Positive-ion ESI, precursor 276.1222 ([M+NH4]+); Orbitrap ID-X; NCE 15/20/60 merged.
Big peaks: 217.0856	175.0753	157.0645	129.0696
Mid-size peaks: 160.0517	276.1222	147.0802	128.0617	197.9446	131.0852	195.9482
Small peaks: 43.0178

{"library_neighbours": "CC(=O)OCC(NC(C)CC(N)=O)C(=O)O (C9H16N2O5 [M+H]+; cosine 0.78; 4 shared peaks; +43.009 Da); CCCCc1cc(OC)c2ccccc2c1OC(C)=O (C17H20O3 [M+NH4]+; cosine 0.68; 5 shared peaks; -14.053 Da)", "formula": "C15H14O4", "fragments": "217.0856 C13H13O3+, 175.0753 C11H11O2+, 157.0645 C11H9O+", "class": "Benzenoids / Naphthalenes", "smiles": "CC(=O)Oc1cc(C)c(OC(C)=O)c2ccccc12", "name": "Acetomenaphthone"}
